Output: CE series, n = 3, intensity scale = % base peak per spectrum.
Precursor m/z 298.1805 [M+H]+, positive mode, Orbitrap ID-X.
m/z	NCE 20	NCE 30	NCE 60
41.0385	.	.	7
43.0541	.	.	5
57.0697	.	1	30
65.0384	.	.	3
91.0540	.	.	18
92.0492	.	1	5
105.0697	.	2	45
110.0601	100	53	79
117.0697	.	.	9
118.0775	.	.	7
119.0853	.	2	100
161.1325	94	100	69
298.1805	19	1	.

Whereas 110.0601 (C6H8NO+) is the most intense fragment under gentle conditions, 119.0853 (C9H11+) prevails under harsh ones.
1. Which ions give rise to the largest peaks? 161.1325 C12H17+, 119.0853 C9H11+, 110.0601 C6H8NO+, 105.0697 C8H9+, 91.0540 C7H7+, 57.0697 C4H9+
2. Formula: C19H23NO2
3. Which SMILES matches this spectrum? C(OC(=O)C(C)c1ccc(CC(C)C)cc1)c1ccccn1
4. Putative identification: ibuprofen piconol
